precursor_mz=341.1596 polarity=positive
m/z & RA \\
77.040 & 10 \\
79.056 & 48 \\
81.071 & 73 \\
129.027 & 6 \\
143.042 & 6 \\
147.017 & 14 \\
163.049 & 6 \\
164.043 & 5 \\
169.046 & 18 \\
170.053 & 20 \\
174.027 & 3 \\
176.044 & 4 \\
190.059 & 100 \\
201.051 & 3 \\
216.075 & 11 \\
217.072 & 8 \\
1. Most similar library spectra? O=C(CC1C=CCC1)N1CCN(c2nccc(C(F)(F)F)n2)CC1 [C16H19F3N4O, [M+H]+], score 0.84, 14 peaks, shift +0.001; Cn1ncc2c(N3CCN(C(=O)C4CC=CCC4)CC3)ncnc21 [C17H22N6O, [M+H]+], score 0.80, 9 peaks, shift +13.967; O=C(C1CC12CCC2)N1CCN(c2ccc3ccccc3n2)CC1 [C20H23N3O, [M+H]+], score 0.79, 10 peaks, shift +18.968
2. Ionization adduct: [M+H]+
3. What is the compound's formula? C16H19F3N4O
4. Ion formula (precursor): C16H20F3N4O+
5. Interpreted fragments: 217.072 C8H8F3N4+; 216.075 C9H9F3N3+; 190.059 C7H7F3N3+; 147.017 C5H2F3N2+; 81.071 C6H9+
6. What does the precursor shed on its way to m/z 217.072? C8H12O
7. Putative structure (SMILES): O=C(C1CC=CCC1)N1CCN(c2nccc(C(F)(F)F)n2)CC1
8. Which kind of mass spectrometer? Bruker timsTOF Pro 2
9. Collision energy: 60 eV
